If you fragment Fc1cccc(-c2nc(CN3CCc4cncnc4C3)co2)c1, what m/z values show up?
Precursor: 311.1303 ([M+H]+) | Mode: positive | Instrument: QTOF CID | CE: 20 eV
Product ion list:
121.045 = 13
134.072 = 44
135.079 = 100
148.056 = 19
176.051 = 59
178.067 = 40
311.131 = 38
CCS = 175.4
